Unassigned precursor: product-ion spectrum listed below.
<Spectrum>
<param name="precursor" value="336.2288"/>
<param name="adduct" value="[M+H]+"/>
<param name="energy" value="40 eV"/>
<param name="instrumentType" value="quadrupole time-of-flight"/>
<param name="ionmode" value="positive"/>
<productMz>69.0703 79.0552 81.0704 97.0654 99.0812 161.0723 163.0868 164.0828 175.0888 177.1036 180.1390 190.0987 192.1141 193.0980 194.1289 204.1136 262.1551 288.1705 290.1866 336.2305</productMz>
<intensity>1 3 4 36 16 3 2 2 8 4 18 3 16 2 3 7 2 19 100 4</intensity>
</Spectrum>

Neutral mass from [M+H]+: 336.2288 - 1.0073 = 335.2215 Da.
formula_candidates=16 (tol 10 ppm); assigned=C18H29N3O3; error=+1.9 ppm; rdbe=6
Assign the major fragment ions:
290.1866 C16H24N3O2+, loss of ethanol (C2H6O)
288.1705 C16H22N3O2+, loss of C2H8O
204.1136 C11H14N3O+, loss of C7H16O2
192.1141 C10H14N3O+, loss of C8H16O2
180.1390 C11H18NO+, loss of C7H12N2O2
177.1036 C10H13N2O+, loss of C8H17NO2
175.0888 C10H11N2O+, loss of C8H19NO2
99.0812 C6H11O+, loss of C12H19N3O2
97.0654 C6H9O+, loss of C12H21N3O2
The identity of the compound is CCOC(=O)c1[nH]c(C2CCN(CC3CCOCC3)CC2)nc1C, formula C18H29N3O3.
